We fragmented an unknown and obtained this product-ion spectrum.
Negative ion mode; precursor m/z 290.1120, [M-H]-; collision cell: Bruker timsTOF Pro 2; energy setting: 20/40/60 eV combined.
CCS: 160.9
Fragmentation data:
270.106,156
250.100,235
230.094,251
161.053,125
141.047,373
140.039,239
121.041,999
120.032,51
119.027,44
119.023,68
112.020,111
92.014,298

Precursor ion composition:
C12H15F3N3O2-
Exercise: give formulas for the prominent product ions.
270.106 C12H14F2N3O2-; 250.100 C12H13FN3O2-; 230.094 C12H12N3O2-; 161.053 C6H7F2N2O-; 141.047 C6H6FN2O-; 140.039 C6H5FN2O-; 121.041 C6H5N2O-; 92.014 C5H2NO-
Give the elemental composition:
C12H16F3N3O2
What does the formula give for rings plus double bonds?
5
Can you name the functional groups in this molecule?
amide; secondary amine; pyrrolidine; trifluoromethyl
Can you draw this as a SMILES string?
Cc1noc(C)c1CNC(=O)C1CNCC1C(F)(F)F
